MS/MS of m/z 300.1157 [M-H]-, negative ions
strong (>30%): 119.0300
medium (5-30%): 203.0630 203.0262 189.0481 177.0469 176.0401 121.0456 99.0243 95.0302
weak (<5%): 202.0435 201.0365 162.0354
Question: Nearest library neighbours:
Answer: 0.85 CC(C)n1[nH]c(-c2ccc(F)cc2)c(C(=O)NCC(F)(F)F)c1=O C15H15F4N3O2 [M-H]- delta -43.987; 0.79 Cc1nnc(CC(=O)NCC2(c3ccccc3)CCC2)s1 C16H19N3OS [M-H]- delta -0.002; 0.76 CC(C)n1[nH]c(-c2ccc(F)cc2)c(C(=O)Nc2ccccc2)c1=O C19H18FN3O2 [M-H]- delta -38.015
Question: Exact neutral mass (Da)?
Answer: 301.1227
Question: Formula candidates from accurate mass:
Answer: C16H16FN3O2 (+1.1 ppm), C11H17ClFN7 (+3.9 ppm), C19H15N3O (+4.9 ppm), C9H13F2N9O (+6.2 ppm), C11H25ClNO4P (+6.7 ppm); 33 CHNOPSFCl formulas within 10 ppm
Question: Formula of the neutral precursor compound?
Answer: C16H16FN3O2
Question: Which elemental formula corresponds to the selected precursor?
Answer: C16H15FN3O2-
Question: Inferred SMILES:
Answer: c1(C(=O)NCC#C)c(-c2ccc(F)cc2)[nH]n(C(C)C)c1=O
Question: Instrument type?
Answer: Bruker timsTOF Pro 2
Question: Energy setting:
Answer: 60 eV
Question: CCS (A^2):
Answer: 174.3
